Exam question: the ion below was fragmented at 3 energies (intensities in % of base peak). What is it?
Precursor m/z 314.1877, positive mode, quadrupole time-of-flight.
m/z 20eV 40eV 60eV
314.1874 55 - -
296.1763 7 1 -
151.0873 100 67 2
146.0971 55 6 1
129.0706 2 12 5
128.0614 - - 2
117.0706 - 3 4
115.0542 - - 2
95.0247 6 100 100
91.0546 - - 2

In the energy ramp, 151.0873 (C8H11N2O+) starts as the base peak and 95.0247 (C4H3N2O+) ends as it.
ADDUCT: [M+H]+
FRAGMENTS: 151.0873 C8H11N2O+; 146.0971 C10H12N+; 129.0706 C10H9+; 95.0247 C4H3N2O+
FORMULA: C18H23N3O2
SMILES: CC(C)Cn1cc(C(=O)N2CCc3ccccc3C2CO)cn1
NAME: {2-[1-(2-methylpropyl)-1H-pyrazole-4-carbonyl]-1,2,3,4-tetrahydroisoquinolin-1-yl}methanol
